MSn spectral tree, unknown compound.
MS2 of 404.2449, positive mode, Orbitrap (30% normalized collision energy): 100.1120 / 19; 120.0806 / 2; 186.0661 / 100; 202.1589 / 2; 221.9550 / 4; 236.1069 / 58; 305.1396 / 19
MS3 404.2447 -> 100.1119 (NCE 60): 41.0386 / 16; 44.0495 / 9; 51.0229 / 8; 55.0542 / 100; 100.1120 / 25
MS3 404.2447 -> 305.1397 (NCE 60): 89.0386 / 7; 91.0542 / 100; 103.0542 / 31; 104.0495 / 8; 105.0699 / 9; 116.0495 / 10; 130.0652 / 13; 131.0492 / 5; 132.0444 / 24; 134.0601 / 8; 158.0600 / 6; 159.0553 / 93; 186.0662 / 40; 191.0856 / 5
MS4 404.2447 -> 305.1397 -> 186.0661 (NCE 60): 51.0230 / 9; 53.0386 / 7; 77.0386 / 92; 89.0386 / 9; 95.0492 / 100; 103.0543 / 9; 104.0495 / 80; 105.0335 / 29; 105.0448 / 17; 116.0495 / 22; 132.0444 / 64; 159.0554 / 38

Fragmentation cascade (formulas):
C24H30N5O+ -(C18H16N4O)-> C6H14N+
C24H30N5O+ -(C6H13N)-> C18H17N4O+ -(C8H9N)-> C10H8N3O+
How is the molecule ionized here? [M+H]+. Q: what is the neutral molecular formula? C24H29N5O. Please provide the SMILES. CC1CCN(C(CNC(=O)c2ccccc2Cn2cncn2)c2ccccc2)CC1.
